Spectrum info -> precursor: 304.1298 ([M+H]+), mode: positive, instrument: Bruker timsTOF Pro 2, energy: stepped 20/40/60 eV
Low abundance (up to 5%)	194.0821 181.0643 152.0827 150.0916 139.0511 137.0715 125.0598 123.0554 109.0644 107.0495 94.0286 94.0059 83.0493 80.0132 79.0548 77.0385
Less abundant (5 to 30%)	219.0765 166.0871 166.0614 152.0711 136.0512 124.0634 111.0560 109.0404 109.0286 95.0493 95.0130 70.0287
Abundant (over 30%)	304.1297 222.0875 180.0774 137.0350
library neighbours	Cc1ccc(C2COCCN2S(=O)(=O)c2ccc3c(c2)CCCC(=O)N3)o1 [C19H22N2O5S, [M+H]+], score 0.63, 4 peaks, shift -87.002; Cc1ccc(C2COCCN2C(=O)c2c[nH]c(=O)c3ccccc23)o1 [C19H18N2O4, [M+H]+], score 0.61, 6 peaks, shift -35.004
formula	C15H17N3O4
smiles	n1c(C(=O)N2CCOCC2c2ccc(C)o2)ccc(=O)n1C
